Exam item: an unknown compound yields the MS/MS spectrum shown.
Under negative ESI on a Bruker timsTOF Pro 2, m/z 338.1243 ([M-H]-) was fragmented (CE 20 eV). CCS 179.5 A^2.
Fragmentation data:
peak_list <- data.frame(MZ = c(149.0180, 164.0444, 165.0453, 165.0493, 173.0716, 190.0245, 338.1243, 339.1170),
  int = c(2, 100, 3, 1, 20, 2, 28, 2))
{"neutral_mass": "339.1307", "formula": "C15H16F3N5O", "smiles": "O=C(Nc1cn(C)nc1C(F)(F)F)NC1CCCc2cccnc21", "name": "3-[1-methyl-3-(trifluoromethyl)-1H-pyrazol-4-yl]-1-[(8S)-5,6,7,8-tetrahydroquinolin-8-yl]urea"}
